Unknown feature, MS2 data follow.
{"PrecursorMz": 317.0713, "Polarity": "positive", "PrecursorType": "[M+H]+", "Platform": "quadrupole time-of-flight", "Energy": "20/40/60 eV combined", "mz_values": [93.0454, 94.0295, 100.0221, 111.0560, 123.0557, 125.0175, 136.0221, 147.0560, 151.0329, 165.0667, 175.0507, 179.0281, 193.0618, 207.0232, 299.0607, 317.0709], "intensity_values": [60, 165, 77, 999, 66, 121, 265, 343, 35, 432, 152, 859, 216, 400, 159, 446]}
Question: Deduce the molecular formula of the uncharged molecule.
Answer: C14H12N4O3S
Question: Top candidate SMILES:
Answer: O=C(CCc1nc(-c2ccsc2)no1)Nc1ncccc1O
